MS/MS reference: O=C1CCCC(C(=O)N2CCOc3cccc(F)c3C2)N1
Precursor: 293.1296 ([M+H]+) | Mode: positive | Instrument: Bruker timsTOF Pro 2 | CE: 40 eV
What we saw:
70.065[119]
72.045[198]
98.060[999]
123.061[57]
151.056[99]
168.083[200]
169.092[49]
CCS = 165.9
